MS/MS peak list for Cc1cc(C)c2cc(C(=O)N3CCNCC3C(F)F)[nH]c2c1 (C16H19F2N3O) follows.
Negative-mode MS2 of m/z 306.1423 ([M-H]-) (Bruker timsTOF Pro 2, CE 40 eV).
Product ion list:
Medium, 5-30%: 95.0616 143.0740 168.0808 171.0705 210.1033 224.0957 237.1033 266.1308. Large, above 30% of base peak: 144.0825 169.0773 211.0885 212.1208.
CCS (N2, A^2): 173.2
